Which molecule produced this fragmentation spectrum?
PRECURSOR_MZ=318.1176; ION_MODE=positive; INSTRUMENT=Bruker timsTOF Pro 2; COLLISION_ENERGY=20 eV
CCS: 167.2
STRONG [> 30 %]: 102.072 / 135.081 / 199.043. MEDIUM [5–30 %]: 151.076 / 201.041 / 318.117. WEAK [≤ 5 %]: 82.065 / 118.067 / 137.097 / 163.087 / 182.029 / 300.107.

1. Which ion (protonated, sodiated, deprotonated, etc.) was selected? [M+H]+
2. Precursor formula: C14H21FNO4S+
3. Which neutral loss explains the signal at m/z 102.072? C9H12O4S
4. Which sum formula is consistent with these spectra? C14H20FNO4S
5. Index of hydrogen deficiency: 5
6. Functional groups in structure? alcohol; methoxy; sulfonamide; benzene ring; pyrrolidine
7. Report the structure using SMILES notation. COc1cc(C)c(S(=O)(=O)N2CC(F)CC2CO)cc1C
